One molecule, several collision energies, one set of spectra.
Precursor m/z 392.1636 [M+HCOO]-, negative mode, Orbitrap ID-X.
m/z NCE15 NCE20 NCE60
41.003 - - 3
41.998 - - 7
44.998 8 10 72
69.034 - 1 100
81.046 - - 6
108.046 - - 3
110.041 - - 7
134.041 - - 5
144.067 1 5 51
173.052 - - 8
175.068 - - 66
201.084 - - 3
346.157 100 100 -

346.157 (C18H21FN3O3-) dominates at low energy and 69.034 (C4H5O-) at high energy.
{"formula": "C18H22FN3O3", "smiles": "Cc1c(C(C)NC(=O)C2(O)CCOCC2)cnn1-c1ccc(F)cc1"}
